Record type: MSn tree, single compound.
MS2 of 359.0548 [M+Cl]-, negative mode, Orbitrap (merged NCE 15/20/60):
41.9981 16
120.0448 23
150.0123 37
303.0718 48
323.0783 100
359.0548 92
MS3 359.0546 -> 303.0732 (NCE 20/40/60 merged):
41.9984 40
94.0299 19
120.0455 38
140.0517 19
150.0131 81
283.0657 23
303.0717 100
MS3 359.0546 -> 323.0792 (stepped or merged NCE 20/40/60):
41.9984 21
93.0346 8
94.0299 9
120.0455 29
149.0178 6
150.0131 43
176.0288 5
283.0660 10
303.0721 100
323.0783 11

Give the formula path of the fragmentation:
C14H14ClF2N4OS- -(ClFH2)-> C14H12FN4OS-
C14H14ClF2N4OS- -(ClH)-> C14H13F2N4OS-
- Best-fit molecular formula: C14H14F2N4OS
- Tentative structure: C(=O)(NC1CN(c2ncnc3ccsc23)C1)C1CC(F)(F)C1
